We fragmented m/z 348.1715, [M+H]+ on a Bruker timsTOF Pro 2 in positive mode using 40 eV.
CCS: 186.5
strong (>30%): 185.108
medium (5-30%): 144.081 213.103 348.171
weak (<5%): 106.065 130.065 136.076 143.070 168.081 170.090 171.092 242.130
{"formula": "C21H21N3O2", "name": "1-(3,4-dihydro-2H-1,4-benzoxazin-4-yl)-2-(3,5-dimethyl-1-phenyl-1H-pyrazol-4-yl)ethan-1-one", "smiles": "Cc1nn(-c2ccccc2)c(C)c1CC(=O)N1CCOc2ccccc21"}
